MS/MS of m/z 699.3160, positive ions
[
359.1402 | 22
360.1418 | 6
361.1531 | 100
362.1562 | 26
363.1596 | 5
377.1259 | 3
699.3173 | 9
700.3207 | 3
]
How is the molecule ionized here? [2M+Na]+. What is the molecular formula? C20H22N2O3. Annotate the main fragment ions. 361.1531 C20H22N2NaO3+. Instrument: Bruker timsTOF Pro 2. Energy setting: 20 eV. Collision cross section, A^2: 250.4.
